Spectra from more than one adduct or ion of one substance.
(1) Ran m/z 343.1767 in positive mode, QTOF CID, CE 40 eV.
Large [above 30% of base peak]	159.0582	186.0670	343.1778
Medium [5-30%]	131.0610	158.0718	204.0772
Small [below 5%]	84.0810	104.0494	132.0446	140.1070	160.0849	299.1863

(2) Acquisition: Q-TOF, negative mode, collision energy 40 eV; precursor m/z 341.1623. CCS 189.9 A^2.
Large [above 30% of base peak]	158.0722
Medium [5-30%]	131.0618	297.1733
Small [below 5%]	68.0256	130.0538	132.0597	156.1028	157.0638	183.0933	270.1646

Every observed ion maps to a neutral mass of 342.1694 from 343.1767 as [M+H]+; 342.1696 from 341.1623 as [M-H]-.
- What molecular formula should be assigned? C18H22N4O3
- Assigned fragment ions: from the [M+H]+ precursor, 186.0670 C10H8N3O+; 158.0718 C9H8N3+
- Canonical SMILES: Cc1cc(-n2cncn2)ccc1C(=O)N1CCCCC1CCC(=O)O
- What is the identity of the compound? 3-{1-[2-methyl-4-(1H-1,2,4-triazol-1-yl)benzoyl]piperidin-2-yl}propanoic acid
